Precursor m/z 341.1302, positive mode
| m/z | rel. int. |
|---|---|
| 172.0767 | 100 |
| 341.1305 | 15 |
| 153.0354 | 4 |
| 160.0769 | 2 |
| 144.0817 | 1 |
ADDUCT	[M+H]+
NEUTRAL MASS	340.1223
FORMULA	C19H17FN2O3
SMILES	COc1cc(C(=O)NCc2cc3ccccc3n(C)c2=O)ccc1F
INSTRUMENT	Bruker timsTOF Pro 2
COLLISION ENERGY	20 eV
CCS	180.8
